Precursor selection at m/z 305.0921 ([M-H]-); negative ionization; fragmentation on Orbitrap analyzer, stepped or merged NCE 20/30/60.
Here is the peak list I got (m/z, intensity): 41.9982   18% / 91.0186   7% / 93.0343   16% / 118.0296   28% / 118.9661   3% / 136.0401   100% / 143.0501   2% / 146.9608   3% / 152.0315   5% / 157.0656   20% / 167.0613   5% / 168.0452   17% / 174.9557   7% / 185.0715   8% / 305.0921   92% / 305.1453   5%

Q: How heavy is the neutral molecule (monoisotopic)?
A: 306.1004
Q: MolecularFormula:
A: C18H14N2O3
Q: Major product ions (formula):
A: 136.0401 C7H6NO2-; 118.0296 C7H4NO-; 41.9982 CNO-
Q: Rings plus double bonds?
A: 13
Q: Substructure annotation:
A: amide, phenol, benzene ring
Q: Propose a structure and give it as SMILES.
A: c12ccccc1ccc(O)c2C=NNC(=O)c1ccccc1O
Q: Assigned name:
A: HNASH
